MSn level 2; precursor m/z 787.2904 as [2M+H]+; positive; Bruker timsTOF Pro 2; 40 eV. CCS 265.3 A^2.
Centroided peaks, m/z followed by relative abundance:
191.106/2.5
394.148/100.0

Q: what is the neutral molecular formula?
C18H18F3N5O2
Ion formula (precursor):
C36H37F6N10O4+
